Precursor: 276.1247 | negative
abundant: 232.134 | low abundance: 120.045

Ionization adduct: [M-H]-. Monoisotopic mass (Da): 277.1314. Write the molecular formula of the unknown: C15H19NO4. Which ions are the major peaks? 232.134 C14H18NO2-, 120.045 C7H6NO-. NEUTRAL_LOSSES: CO2 (carbon dioxide) to 232.134. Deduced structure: CCC1CC(NC(=O)c2ccc(C(=O)O)cc2)CCO1. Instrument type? Bruker timsTOF Pro 2. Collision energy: 40 eV. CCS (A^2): 191.5.
